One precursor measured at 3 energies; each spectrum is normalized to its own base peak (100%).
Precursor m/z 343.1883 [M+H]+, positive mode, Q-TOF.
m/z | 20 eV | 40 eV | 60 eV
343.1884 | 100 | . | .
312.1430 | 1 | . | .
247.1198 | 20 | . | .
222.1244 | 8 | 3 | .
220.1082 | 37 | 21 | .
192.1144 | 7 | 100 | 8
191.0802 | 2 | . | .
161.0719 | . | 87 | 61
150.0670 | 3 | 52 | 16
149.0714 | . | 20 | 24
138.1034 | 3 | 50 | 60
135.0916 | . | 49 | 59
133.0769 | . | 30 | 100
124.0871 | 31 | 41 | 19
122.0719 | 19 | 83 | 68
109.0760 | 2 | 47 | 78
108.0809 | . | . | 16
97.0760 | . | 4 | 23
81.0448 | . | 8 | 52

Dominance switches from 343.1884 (C17H23N6O2+) to 133.0769 (C8H9N2+) across the collision energy range.
formula	C17H22N6O2
smiles	Cc1c(C2C(C(=O)N3CCn4cncc4C3)CC(=O)N2C)cnn1C
